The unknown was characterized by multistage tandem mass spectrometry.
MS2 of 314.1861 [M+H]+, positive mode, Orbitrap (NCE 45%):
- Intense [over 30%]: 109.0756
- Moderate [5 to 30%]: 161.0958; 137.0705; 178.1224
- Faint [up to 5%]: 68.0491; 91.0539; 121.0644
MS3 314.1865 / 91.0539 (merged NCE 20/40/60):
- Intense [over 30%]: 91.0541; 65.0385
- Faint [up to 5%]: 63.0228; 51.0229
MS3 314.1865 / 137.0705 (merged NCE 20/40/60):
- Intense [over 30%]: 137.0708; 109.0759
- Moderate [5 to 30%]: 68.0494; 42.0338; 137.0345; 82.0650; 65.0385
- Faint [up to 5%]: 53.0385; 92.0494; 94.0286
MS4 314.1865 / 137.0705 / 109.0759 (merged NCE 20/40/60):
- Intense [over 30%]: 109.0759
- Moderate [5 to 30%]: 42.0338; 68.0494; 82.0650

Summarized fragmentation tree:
C18H24N3O2+, minus C11H17N3O2 gives C7H7+
C18H24N3O2+, minus C11H15NO gives C7H9N2O+, minus CO gives C6H9N2+
{"formula": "C18H23N3O2", "smiles": "COc1ccc(C2CCN(C(=O)Cc3c(C)n[nH]c3C)C2)cc1"}
